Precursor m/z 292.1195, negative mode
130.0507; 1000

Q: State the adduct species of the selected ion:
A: [M-H]-
Q: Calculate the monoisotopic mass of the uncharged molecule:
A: 293.1263
Q: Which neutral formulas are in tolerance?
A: C8H19N7O3S (-0.8 ppm), C15H19NO5 (+1.5 ppm), C16H15N5O (-3.0 ppm), C6H18F3N7OS (+7.5 ppm); 22 CHNOPSFCl formulas within 10 ppm
Q: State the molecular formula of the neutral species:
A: C15H19NO5
Q: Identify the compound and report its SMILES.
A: C1CN(C(=O)C(OCC)c2ccccc2)CC(C(=O)O)O1
Q: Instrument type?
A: Bruker timsTOF Pro 2
Q: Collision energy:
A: 40 eV
